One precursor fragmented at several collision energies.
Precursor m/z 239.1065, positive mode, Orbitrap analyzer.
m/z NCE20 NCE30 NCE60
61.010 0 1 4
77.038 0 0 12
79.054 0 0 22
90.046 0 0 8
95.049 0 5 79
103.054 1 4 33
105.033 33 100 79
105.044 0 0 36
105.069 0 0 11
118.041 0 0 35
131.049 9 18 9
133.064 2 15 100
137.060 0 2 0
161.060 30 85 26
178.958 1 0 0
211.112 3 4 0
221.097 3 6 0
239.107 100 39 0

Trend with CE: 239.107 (C16H15O2+) dominant early, 133.064 (C9H9O+) dominant late.
Adduct: [M+H]+
Formula: C16H14O2
Smiles: COc1ccc(C=CC(=O)c2ccccc2)cc1
Name: 4-Methoxychalcone
Reported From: Ficus lyrata
